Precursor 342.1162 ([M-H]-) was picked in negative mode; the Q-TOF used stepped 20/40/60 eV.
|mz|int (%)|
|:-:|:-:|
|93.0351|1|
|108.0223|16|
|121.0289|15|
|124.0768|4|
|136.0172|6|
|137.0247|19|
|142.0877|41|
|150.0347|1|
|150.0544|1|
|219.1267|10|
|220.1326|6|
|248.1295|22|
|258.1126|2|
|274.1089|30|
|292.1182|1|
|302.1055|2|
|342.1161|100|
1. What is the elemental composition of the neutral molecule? C16H19F2NO5
2. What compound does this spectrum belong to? 1-{[6-(difluoromethoxy)-1,3-dioxaindan-5-yl]methyl}-5-methylpiperidine-3-carboxylic acid
3. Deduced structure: CC1CC(C(=O)O)CN(Cc2cc3c(cc2OC(F)F)OCO3)C1
